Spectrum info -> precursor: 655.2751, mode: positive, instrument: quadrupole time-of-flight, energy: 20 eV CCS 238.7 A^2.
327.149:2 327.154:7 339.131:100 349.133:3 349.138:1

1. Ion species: [2M+Na]+
2. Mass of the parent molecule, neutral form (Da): 316.1423
3. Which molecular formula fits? C17H20N2O4
4. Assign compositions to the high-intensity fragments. 339.131 C17H20N2NaO4+
